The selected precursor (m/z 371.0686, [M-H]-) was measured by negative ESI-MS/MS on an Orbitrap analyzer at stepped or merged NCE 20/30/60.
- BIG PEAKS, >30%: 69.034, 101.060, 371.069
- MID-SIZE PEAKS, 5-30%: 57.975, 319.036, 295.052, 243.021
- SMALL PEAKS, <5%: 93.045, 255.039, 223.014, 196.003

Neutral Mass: 372.0755
Precursor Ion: C16H14F3N2O3S-
Fragments: 319.036 C15H9F2N2O2S-, 295.052 C14H10F3N2S-, 243.021 C10H6F3N2S-, 101.060 C5H9O2-, 69.034 C4H5O-
Formula: C16H15F3N2O3S
Rdbe: 9
Groups: ester, amide, methoxy, benzene ring, thiazole, aryl fluoride
Smiles: CCC(C(=O)Nc1nc(-c2c(F)cc(F)cc2F)c(C)s1)C(=O)OC
